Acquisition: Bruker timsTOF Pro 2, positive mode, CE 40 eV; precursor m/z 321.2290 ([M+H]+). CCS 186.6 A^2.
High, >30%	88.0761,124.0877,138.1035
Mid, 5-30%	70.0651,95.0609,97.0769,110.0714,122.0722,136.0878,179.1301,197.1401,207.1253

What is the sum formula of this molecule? C17H28N4O2
Structure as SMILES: Cn1cc(N2CCN(CCOC3CCCCCC3)CC2=O)cn1
Q: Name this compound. 4-[2-(cycloheptyloxy)ethyl]-1-(1-methyl-1H-pyrazol-4-yl)piperazin-2-one
